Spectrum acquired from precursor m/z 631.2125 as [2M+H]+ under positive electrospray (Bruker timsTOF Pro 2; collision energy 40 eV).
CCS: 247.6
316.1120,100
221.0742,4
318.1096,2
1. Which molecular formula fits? C16H17N3O2S
2. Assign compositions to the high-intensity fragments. 221.0742 C11H13N2OS+
3. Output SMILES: Cc1cc(Cn2cnc3sc4c(c3c2=O)CCC(C)C4)on1
